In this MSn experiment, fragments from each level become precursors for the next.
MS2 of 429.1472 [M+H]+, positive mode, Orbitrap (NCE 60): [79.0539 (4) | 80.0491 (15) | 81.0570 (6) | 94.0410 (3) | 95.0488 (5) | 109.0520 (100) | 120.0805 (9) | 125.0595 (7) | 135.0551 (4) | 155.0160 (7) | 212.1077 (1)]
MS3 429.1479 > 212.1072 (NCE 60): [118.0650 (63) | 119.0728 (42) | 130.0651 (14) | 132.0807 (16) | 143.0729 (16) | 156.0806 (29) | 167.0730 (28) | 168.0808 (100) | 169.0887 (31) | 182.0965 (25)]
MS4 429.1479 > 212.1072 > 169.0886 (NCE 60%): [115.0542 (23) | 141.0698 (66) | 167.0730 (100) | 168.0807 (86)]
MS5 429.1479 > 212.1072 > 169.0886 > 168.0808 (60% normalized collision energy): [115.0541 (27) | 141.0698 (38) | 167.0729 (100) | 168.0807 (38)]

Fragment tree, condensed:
C22H25N2O5S+ -(C8H11NO4S)-> C14H14NO+ -(C2H3O)-> C12H11N+ -(H)-> C12H10N+
Question: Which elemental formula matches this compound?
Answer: C22H24N2O5S
Question: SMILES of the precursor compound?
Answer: COc1ccc(OC)c(S(=O)(=O)NCC(c2ccco2)N2CCc3ccccc32)c1
